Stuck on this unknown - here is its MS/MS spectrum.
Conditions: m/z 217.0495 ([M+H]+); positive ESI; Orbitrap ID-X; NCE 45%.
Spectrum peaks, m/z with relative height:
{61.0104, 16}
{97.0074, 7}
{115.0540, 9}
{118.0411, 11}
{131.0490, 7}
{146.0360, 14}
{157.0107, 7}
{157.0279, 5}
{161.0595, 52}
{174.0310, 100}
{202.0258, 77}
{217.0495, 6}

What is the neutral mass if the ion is [M+H]+? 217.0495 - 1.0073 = 216.0422 Da.
Of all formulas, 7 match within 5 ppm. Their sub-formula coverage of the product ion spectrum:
C12H8O4 -0.2 ppm, 92%
C10H10F2OS +0.8 ppm, 72%
C7H9ClN4O2 +3.8 ppm, 33%
C5H14ClN2O3P -3.9 ppm, 9%
C6H9N4O3P +4.6 ppm, 49%
Result: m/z 157.0279 explained (C10H5O2+, C12H8O4); not explained (C10H10F2OS).
Most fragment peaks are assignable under C12H8O4, so it is kept (-0.2 ppm, RDBE 9).
Observed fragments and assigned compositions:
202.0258 C11H6O4+, loss of a methyl radical (CH3)
174.0310 C10H6O3+, loss of C2H3O
157.0279 C10H5O2+, loss of C2H4O2
Bond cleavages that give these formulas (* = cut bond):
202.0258 *Oc1c2occc2cc2ccc(=O)oc12
Structure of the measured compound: methoxsalen, C12H8O4, COc1c2occc2cc2ccc(=O)oc12.
So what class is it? Phenylpropanoids and polyketides > Coumarins and derivatives > Furanocoumarins
